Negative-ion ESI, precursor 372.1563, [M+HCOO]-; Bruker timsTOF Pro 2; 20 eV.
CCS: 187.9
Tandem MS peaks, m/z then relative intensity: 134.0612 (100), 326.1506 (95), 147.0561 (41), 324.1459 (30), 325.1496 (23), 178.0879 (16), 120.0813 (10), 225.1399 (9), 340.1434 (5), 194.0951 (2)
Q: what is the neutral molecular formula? C18H21N3O3
Predicted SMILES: CNC(=O)COc1cccc(CNC(C(N)=O)c2ccccc2)c1
